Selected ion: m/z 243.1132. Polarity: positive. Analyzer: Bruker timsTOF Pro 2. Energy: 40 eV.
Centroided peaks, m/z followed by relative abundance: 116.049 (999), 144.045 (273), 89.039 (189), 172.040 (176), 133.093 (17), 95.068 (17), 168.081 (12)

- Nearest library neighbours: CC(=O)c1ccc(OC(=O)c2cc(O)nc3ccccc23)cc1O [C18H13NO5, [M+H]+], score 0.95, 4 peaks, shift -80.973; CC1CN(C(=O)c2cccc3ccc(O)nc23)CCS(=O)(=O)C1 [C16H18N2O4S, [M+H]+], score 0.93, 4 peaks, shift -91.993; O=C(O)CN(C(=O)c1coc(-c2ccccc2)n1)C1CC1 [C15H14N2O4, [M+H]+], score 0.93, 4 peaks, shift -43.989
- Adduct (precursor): [M+H-NH3]+
- Assigned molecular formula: C14H17N3O2
- Anyone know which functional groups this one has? amide, primary amine, benzene ring
- Tentative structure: CC(C)(N)CNC(=O)c1coc(-c2ccccc2)n1
- Molecule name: N-(2-amino-2-methylpropyl)-2-phenyl-1,3-oxazole-4-carboxamide
